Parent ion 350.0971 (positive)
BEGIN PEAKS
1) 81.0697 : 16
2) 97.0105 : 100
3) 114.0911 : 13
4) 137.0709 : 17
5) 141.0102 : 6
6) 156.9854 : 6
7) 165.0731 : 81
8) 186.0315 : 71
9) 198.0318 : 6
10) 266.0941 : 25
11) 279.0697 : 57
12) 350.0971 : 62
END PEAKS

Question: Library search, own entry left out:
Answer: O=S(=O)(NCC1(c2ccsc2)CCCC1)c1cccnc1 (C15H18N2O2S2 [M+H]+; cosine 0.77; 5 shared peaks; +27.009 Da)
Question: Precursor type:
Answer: [M+H]+
Question: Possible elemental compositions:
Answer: C16H16FN3O3S (+0.5 ppm), C18H20ClNO2S (-1.4 ppm), C9H22ClFN5O2PS (-1.8 ppm), C12H25Cl2NO4S (+4.8 ppm); 50 CHNOPSFCl formulas within 5 ppm
Question: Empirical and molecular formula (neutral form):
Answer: C18H20ClNO2S
Question: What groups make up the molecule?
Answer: amide; benzene ring; thiophene; aryl chloride
Question: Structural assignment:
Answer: O=C(COc1ccc(Cl)cc1)NCC1(c2ccsc2)CCCC1
Question: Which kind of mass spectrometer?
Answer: Orbitrap ID-X
Question: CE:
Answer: NCE 20%
